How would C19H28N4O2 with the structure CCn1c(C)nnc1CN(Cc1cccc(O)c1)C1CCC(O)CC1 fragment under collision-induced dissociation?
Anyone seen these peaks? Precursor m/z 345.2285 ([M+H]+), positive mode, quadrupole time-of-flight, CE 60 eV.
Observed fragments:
| m/z | rel. int. |
|---|---|
| 77.039 | 14 |
| 79.055 | 9 |
| 81.071 | 8 |
| 107.050 | 100 |
Ion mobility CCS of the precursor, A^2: 184.9
